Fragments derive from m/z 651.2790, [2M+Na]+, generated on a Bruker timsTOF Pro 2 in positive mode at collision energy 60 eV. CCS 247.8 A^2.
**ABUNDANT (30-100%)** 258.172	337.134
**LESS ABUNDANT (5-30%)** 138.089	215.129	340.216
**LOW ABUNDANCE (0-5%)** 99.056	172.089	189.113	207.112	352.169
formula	C15H20F2N2O3
fragments	138.089 C6H13NNaO+
smiles	O=C(NCCOc1ccc(F)cc1F)NCCC1(O)CCC1
